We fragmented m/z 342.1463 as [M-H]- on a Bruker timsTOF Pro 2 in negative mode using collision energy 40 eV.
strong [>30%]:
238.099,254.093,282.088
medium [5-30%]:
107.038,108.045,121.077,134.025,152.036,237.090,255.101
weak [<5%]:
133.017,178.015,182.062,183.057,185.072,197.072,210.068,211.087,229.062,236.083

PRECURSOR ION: C18H20N3O4-
FRAGMENTS: 282.088 C15H12N3O3-; 254.093 C14H12N3O2-; 238.099 C14H12N3O-
FORMULA: C18H21N3O4
RDBE: 10
SMILES: CC(C)Oc1ccc(C(=O)O)cc1NC(=O)c1n[nH]c2c1CCCC2
NAME: 4-(propan-2-yloxy)-3-(4,5,6,7-tetrahydro-1H-indazole-3-amido)benzoic acid
